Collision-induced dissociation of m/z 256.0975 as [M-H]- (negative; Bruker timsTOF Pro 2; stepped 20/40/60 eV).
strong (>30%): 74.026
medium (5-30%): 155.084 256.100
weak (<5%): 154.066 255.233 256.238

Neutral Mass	257.1052
Formula	C15H15NO3
Fragments	154.066 C11H8N-, 74.026 C2H4NO2-
Groups	carboxylic acid, amide, benzene ring
Smiles	c1(C(C)C(=O)NCC(=O)O)ccc2ccccc2c1
